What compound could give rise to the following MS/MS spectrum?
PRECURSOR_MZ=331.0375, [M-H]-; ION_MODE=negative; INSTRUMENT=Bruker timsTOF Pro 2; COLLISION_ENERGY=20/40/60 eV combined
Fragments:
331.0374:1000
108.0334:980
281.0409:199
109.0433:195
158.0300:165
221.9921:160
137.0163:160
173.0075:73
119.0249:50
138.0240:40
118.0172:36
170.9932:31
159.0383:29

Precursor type [M-H]-; M(neutral) = 331.0375 + 1.0073 = 332.0448 Da.
formula_candidates=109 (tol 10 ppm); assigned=C13H11F3N2O3S; error=+1.6 ppm; rdbe=8
Assign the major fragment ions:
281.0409 C12H10FN2O3S-, loss of CF2
221.9921 C6H4F2N2O3S-, loss of C7H6F
173.0075 C7H6FO2S-, loss of C6H4F2N2O
119.0249 C6H3N2O-, loss of C7H7F3O2S
118.0172 C6H2N2O-, loss of C7H8F3O2S
108.0334 C5H4N2O-, loss of C8H6F3O2S
Assign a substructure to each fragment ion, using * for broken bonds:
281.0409 *Oc1cccnc1NS(=O)(=O)Cc1cccc(F)c1
221.9921 *S(=O)(=O)Nc1ncccc1OC(F)F
173.0075 *S(=O)(=O)Cc1cccc(F)c1
108.0334 *Nc1ncccc1O*
Hence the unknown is O=S(=O)(Cc1cccc(F)c1)Nc1ncccc1OC(F)F, corresponding to C13H11F3N2O3S.
Similar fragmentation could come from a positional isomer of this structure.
